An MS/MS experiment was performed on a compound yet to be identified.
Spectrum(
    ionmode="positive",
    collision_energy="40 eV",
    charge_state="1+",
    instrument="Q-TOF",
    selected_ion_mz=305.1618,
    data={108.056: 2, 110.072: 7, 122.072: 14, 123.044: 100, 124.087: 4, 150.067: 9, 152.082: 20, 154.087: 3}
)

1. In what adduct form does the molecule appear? [M+H]+
2. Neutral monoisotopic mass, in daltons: 304.1535
3. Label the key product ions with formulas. 152.082 C7H10N3O+, 123.044 C7H7O2+, 122.072 C6H8N3+
4. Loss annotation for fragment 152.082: C8H11NO2
5. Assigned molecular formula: C15H20N4O3
6. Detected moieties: amide; furan
7. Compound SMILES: Cc1cc(C(=O)N(C)CC2OCCC2c2ncn[nH]2)oc1C
8. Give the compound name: N,4,5-trimethyl-N-{[(2S,3S)-3-(1H-1,2,4-triazol-5-yl)oxolan-2-yl]methyl}furan-2-carboxamide
